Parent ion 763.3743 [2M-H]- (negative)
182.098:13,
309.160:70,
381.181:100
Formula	C22H26N2O4
Groups	carboxylic acid; amide; benzene ring; pyridine
Smiles	Cc1ccc2nc(C3CC3)cc(C(=O)N(CCC(=O)O)CC3CCCO3)c2c1
Name	3-[1-(2-cyclopropyl-6-methylquinolin-4-yl)-N-[(oxolan-2-yl)methyl]formamido]propanoic acid
Instrument	Bruker timsTOF Pro 2
Collision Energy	20/40/60 eV combined
Ccs	271.2
